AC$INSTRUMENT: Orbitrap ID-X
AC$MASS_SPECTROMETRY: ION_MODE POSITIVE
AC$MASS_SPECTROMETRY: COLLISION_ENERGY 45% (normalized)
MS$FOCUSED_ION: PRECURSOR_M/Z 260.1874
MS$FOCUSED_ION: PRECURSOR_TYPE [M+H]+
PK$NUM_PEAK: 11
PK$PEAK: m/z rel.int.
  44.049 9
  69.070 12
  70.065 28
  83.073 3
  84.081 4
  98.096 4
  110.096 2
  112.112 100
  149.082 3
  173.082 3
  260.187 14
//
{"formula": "C14H21N5", "smiles": "n1cnc2[nH]ccc2c1N(C)C1CN(C)CCC1C"}
